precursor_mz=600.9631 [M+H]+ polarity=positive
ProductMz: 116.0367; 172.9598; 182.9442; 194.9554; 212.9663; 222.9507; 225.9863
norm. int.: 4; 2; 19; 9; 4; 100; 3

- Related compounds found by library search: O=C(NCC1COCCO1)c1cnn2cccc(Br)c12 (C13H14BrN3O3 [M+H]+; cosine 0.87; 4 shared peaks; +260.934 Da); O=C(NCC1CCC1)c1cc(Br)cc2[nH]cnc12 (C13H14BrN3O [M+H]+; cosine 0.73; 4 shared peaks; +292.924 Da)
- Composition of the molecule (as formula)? C25H19Br2ClN4O2
- Present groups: amide, benzene ring, pyridine, piperazine, pyrazole, aryl chloride, aryl bromide
- Output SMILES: O=C(c1cnn2cc(Br)ccc12)N1CCN(C(=O)c2ccc(Br)cc2)C(c2ccc(Cl)cc2)C1
- Proper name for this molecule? eIF4A3-IN-2
- Which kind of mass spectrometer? Orbitrap ID-X
- Which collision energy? 60% (normalized)
